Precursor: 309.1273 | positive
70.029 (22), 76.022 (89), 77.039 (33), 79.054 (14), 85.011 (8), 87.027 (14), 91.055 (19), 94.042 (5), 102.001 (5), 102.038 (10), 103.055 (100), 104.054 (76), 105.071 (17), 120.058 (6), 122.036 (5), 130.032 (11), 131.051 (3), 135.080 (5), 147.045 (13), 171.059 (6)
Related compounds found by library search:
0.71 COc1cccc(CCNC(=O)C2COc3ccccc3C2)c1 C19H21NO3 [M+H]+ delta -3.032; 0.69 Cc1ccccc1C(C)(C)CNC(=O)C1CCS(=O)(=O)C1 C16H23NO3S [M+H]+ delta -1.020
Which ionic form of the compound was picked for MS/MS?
[M+H]+
Elemental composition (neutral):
C15H20N2O3S
MS2 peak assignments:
104.054 C4H10NS+; 103.055 C8H7+; 76.022 C2H6NS+
Inferred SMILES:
COc1cccc2c1OCC(NC(=O)N1CCSCC1)C2
Which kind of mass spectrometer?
Bruker timsTOF Pro 2
Energy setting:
60 eV
CCS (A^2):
172.6
